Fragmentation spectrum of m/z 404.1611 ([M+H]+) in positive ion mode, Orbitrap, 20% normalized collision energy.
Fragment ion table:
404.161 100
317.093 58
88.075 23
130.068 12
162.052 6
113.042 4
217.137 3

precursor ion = C18H25F3N3O2S+
fragments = 317.093 C14H16F3N2OS+; 130.068 C6H12NS+; 88.075 C4H10NO+
neutral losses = C4H9NO (morpholine) to 317.093
formula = C18H24F3N3O2S
smiles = O=C(NCC1(N2CCOCC2)CCSCC1)Nc1ccccc1C(F)(F)F
